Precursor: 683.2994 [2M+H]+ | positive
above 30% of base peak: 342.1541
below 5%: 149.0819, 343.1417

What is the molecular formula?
C15H18F3N5O
Which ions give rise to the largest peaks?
342.1541 C15H19F3N5O+; 149.0819 C7H9N4+
Identify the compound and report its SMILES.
FC(F)(F)CN1CCCC(C(=O)NCc2nc3cccnc3[nH]2)C1
Best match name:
N-({3H-imidazo[4,5-b]pyridin-2-yl}methyl)-1-(2,2,2-trifluoroethyl)piperidine-3-carboxamide
Instrument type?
Bruker timsTOF Pro 2
Collision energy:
40 eV
Collision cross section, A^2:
250.1
